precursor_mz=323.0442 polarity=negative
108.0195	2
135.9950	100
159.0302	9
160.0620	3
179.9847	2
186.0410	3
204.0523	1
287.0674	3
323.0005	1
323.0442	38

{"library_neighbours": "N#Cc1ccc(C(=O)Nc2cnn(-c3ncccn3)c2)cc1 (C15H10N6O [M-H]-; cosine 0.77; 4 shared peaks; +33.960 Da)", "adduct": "[M-H]-", "neutral_mass": "324.0526", "formula": "C15H9ClN6O", "fragments": "160.0620 C7H6N5-, 135.9950 C7H3ClN-", "smiles": "N#Cc1ccc(Cl)c(C(=O)Nc2cnn(-c3ncccn3)c2)c1", "instrument": "Orbitrap ID-X", "collision_energy": "NCE 20%"}
